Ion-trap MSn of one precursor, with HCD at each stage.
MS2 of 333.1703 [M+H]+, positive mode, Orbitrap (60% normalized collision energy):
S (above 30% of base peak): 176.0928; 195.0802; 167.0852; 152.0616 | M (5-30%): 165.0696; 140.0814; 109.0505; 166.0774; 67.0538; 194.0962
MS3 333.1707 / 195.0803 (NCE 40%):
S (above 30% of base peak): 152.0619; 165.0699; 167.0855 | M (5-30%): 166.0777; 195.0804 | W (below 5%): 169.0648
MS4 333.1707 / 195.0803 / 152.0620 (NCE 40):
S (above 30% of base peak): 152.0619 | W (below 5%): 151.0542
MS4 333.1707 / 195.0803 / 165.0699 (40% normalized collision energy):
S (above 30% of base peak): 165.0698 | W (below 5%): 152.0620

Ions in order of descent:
C20H21N4O+, minus C6H10N4 gives C14H11O+, minus C2H3O gives C12H8+
C20H21N4O+, minus C6H10N4 gives C14H11O+, minus CH2O gives C13H9+
formula	C20H20N4O
smiles	Cc1ccc(-c2ccc(C(=O)N3CC(Cn4ccnn4)C3)cc2)cc1
